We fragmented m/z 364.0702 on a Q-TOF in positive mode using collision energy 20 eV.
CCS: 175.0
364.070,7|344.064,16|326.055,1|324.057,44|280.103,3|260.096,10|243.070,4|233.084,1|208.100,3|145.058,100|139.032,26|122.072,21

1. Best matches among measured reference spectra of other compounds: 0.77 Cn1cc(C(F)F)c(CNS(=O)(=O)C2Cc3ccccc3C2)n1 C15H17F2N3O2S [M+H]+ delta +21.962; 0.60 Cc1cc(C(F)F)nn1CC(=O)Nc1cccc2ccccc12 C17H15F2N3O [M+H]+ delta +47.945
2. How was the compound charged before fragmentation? [M+H]+
3. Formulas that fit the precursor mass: C12H10ClF4N7 (+1.9 ppm), C14H16ClF2N3O2S (+2.6 ppm), C11H12ClF2N7O3 (-8.0 ppm); 123 CHNOPSFCl formulas within 10 ppm
4. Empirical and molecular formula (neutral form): C14H16ClF2N3O2S
5. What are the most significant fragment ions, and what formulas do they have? 344.064 C14H16ClFN3O2S+; 324.057 C14H15ClN3O2S+; 145.058 C6H7F2N2+
6. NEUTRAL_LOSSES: FH (hydrogen fluoride) to 344.064
7. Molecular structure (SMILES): c1c(Cl)cccc1CCS(=O)(=O)NCc1nn(C)cc1C(F)F
8. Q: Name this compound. 2-(3-chlorophenyl)-N-{[4-(difluoromethyl)-1-methyl-1H-pyrazol-3-yl]methyl}ethane-1-sulfonamide
